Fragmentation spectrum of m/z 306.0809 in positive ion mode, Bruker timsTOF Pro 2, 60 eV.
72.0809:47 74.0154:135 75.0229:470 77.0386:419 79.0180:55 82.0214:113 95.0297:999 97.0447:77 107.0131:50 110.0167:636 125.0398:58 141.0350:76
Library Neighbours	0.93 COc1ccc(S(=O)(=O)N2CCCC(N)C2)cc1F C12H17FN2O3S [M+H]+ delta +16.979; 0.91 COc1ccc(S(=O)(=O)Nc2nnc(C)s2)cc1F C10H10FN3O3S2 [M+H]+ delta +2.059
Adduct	[M+H]+
Neutral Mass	305.0733
Candidate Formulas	C12H16FNO5S (+1.0 ppm), C10H13ClF5N3 (+5.9 ppm), C12H17ClFN3OS (-9.4 ppm); 52 CHNOPSFCl formulas within 10 ppm
Formula	C12H16FNO5S
Precursor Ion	C12H17FNO5S+
Diagnostic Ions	77.0386 = phenyl
Groups	carboxylic acid, methoxy, sulfonamide, benzene ring, aryl fluoride
Smiles	CCCN(CC(=O)O)S(=O)(=O)c1ccc(OC)c(F)c1
